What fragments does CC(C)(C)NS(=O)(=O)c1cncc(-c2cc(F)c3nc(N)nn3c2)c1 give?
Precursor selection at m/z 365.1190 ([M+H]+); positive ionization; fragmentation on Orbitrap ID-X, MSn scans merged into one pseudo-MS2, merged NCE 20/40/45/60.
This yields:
#mass	I
132.0244	3
152.0493	10
159.0353	3
160.0431	3
184.0392	2
187.0541	5
201.0572	9
202.0651	46
203.0729	4
217.0761	2
228.0682	21
229.0761	51
246.0788	3
261.0660	10
309.0567	100
365.1190	32
